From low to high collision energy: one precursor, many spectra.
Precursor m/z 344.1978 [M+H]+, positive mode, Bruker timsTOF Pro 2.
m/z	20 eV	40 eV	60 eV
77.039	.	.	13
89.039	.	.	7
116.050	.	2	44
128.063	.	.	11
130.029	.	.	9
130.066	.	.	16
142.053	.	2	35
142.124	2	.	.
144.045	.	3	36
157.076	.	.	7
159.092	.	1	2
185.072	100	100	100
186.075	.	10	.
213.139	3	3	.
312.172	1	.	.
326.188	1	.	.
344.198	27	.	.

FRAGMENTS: 185.072 C11H9N2O+, 142.053 C9H6N2+, 77.039 C6H5+
FORMULA: C19H25N3O3
SMILES: COCC1CN(C(=O)c2cn(C)nc2-c2ccccc2)CC(C)(C)O1
NAME: 6-(methoxymethyl)-2,2-dimethyl-4-(1-methyl-3-phenyl-1H-pyrazole-4-carbonyl)morpholine
